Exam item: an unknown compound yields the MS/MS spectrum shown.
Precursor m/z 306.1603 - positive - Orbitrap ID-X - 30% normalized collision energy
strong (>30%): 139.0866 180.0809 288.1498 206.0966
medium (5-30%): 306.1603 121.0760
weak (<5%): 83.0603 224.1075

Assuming [M+H]+, what neutral mass results? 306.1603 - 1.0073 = 305.1530 Da.
At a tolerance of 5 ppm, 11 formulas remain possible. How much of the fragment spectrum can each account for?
C19H19N3O +0.7 ppm, 100%
C9H17F2N9O +2.0 ppm, 99%
C11H23N5O3S +2.8 ppm, 65%
C19H19N3O is favoured by the fragmentation data (+0.7 ppm; RDBE 12).
Breaking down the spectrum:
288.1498 C19H18N3+, loss of water (H2O)
206.0966 C15H12N+, loss of C4H8N2O
180.0809 C13H10N+, loss of C6H10N2O
139.0866 C7H11N2O+, loss of C12H9N
121.0760 C7H9N2+, loss of C12H11NO
Fragment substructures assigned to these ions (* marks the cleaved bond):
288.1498 *C(Cn1ccc(C)n1)Cn1c2ccccc2c2ccccc21
206.0966 *CC(*)Cn1c2ccccc2c2ccccc21
180.0809 *Cn1c2ccccc2c2ccccc21
139.0866 *CC(O)Cn1ccc(C)n1
We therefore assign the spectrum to Cc1ccn(CC(O)Cn2c3ccccc3c3ccccc32)n1, a compound of formula C19H19N3O.
